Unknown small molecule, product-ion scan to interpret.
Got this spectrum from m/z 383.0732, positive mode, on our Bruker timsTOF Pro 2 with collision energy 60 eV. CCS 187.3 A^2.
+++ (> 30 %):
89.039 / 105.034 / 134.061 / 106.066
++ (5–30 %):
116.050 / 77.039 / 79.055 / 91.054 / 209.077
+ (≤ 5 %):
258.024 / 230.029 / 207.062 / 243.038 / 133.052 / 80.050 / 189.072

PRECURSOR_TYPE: [M+H]+. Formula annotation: C18H17Cl2FN2O2. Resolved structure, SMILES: NCc1ccc(C(=O)N2CCOC(c3cc(F)c(Cl)cc3Cl)C2)cc1. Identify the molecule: 1-{4-[2-(2,4-dichloro-5-fluorophenyl)morpholine-4-carbonyl]phenyl}methanamine.
